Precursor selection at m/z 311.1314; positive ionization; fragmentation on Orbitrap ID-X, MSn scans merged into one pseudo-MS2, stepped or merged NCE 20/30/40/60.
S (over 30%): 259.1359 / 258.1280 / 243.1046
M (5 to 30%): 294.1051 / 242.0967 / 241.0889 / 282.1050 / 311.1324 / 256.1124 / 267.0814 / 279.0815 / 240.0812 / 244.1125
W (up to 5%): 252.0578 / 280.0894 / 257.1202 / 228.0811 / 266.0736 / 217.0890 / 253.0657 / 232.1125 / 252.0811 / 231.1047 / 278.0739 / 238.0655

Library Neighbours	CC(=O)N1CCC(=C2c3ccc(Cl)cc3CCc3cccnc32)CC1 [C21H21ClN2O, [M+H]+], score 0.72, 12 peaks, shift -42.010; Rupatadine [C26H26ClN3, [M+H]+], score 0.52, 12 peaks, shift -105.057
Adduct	[M+H]+
Candidate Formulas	C19H19ClN2 (+1.4 ppm), C9H17ClF2N8 (+2.7 ppm), C17H18N4S (-3.5 ppm); 20 CHNOPSFCl formulas within 5 ppm
Formula	C19H19ClN2
Name	Desloratadine
Smiles	C1CC(=C2c3ccc(Cl)cc3CCc3cccnc32)CCN1
